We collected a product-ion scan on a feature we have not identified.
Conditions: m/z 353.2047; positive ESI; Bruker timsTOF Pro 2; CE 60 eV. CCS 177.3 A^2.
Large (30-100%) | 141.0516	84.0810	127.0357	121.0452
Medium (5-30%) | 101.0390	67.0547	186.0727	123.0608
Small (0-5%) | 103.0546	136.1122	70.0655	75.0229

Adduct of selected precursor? [M+H]+
Which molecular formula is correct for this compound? C19H26F2N2O2
Structure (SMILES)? COC1CCN(C2CCCC2NC(=O)CCc2cc(F)ccc2F)C1
